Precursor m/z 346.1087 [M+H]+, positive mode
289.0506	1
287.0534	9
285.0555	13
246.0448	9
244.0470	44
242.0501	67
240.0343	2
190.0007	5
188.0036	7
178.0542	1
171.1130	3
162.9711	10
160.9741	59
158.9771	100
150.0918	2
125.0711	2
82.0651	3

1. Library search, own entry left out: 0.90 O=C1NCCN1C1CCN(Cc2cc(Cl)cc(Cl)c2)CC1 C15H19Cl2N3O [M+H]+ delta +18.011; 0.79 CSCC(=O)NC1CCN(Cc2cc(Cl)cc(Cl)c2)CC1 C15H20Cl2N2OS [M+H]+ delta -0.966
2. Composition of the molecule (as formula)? C15H21Cl2N3O2
3. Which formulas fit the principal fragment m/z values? 285.0555 C13H15Cl2N2O+; 242.0501 C12H14Cl2N+; 188.0036 C8H8Cl2N+; 158.9771 C7H5Cl2+
4. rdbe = 6
5. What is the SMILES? O=C(NCCO)NC1CCN(Cc2cc(Cl)cc(Cl)c2)CC1
6. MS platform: Bruker timsTOF Pro 2
7. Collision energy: 40 eV
8. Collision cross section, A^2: 180.8
